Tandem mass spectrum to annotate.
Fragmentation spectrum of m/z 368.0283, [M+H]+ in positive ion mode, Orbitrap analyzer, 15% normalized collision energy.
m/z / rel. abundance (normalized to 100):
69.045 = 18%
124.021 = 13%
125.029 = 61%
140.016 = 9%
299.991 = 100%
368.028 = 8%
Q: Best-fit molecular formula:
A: C15H14ClN3O2S2
Q: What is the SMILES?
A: S(=O)(=O)(NCC(c1ccsc1)n1cccn1)c1ccccc1Cl
